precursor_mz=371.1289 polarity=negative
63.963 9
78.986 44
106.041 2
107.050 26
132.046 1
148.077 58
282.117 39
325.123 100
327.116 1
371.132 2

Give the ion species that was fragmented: [M+HCOO]-. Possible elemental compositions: C15H22N2O4S (+2.1 ppm), C18H19ClN4 (+2.7 ppm), C13H24FO6P (+3.8 ppm), C11H15F5N6 (+8.8 ppm), C10H20F2N6O2S (-9.1 ppm); 54 CHNOPSFCl formulas within 10 ppm. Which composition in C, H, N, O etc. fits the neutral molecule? C15H22N2O4S. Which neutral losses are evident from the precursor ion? CH2O2 (formic acid from the adduct) to 325.123. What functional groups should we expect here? sulfone; urea; benzene ring. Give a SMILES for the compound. Cc1ccc2c(c1)C(NC(=O)NCC(C)(C)S(C)(=O)=O)CO2. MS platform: Bruker timsTOF Pro 2. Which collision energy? 20/40/60 eV combined. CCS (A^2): 188.1.
